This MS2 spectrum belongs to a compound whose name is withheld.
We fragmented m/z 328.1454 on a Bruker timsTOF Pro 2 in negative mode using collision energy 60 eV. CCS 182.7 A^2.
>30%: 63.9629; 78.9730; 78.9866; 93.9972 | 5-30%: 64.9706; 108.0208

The [M-H]- assignment implies a neutral mass of 328.1454 + 1.0073 = 329.1527 Da.
Formula: C13H23N5O3S, +1.6 ppm, RDBE 5 (one of 41 candidates at 10 ppm).
Fragment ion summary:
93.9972 CH4NO2S-, loss of C12H18N4O
78.9866 CH3O2S-, loss of C12H19N5O
78.9730 HNO2S-, loss of C13H21N4O
64.9706 HO2S-, loss of C13H21N5O
63.9629 O2S-, loss of C13H22N5O
Substructures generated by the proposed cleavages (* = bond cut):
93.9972 *N(*)S(C)(=O)=O
78.9866 *S(C)(=O)=O
Compound: CCn1cc(NC(=O)N(C)C2CCN(S(C)(=O)=O)CC2)cn1; Formula: C13H23N5O3S
Be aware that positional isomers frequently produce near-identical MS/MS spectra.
